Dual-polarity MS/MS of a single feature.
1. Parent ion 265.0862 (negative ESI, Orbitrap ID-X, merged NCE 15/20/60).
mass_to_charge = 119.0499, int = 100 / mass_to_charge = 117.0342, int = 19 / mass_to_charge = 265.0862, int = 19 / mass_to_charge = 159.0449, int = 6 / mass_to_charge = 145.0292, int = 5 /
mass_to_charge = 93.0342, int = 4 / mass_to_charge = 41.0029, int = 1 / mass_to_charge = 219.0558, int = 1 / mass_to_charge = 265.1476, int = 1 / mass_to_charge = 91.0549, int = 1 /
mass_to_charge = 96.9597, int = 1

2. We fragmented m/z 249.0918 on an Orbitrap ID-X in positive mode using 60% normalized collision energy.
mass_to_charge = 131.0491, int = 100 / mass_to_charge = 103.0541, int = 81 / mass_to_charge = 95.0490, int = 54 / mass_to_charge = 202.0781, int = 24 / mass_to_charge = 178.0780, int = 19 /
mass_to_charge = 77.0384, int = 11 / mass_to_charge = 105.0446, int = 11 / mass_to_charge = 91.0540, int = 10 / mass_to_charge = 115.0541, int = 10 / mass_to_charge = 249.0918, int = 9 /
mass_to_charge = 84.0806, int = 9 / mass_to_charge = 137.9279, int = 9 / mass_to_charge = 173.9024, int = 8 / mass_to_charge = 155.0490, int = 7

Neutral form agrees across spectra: 266.0935 from 265.0862 as [M-H]-, 266.0951 from 249.0918 as [M+H-H2O]+.
formula: C17H14O3
fragments: from the [M-H]- precursor, 145.0292 C9H5O2-; 119.0499 C8H7O-; 117.0342 C8H5O-; 93.0342 C6H5O-
class: Cinnamic acids and derivatives / Hydroxycinnamic acids and derivatives
smiles: O=C(C=Cc1ccccc1O)C=Cc1ccccc1O
name: 2-HBA
